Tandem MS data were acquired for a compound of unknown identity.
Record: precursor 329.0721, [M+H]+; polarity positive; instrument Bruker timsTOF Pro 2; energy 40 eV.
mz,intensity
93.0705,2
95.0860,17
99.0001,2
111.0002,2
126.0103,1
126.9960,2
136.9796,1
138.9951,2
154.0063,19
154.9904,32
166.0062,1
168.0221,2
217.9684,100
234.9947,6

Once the [M+H]+ adduct is accounted for, M = 329.0721 - 1.0073 = 328.0648 Da.
93 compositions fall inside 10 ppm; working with C14H17ClN2O3S (-0.1 ppm; RDBE 7).
Main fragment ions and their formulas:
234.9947 C7H8ClN2O3S+, loss of C7H10
217.9684 C7H5ClNO3S+, loss of C7H13N
154.0063 C7H5ClNO+, loss of C7H13NO2S
95.0860 C7H11+, loss of C7H7ClN2O3S
Candidate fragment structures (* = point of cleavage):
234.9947 *N(*)C(=O)c1ccc(S(N)(=O)=O)cc1Cl
217.9684 *C(=O)c1ccc(S(N)(=O)=O)cc1Cl
95.0860 *CC1CCCCC1*
What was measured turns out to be O=S(N)(=O)c1ccc(C(=O)N2CC3CCCCC32)c(Cl)c1, i.e. C14H17ClN2O3S.
